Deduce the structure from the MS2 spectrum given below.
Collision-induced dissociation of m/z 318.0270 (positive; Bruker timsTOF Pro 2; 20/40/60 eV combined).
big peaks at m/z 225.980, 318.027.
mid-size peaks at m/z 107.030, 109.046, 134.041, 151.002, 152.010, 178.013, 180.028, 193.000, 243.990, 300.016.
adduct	[M+H]+
neutral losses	H2O (water) to 300.016
formula	C12H12FNO4S2
rdbe	7
groups	sulfone; alcohol; benzene ring; thiazole; aryl fluoride
smiles	O=S(=O)(CC(O)CO)c1nc(-c2ccc(F)cc2)cs1
